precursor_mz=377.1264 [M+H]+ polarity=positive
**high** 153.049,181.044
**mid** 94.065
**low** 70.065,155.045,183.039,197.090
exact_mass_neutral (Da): 376.1181. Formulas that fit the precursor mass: C15H19F3N4O2S (+2.8 ppm), C11H18FN8O4P (+4.9 ppm), C11H26Cl2N6O2S (-6.3 ppm), C22H23Cl2F (+8.1 ppm); 133 CHNOPSFCl formulas within 10 ppm. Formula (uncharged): C15H19F3N4O2S. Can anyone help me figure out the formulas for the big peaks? 94.065 C6H8N+. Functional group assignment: amide; thioether; pyrrolidine; pyrimidine; trifluoromethyl. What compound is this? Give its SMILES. c1(C)cc(C)nc(SCC(=O)N2CCCC2C(=O)NCC(F)(F)F)n1. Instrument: Bruker timsTOF Pro 2. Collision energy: 40 eV. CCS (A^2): 177.5.
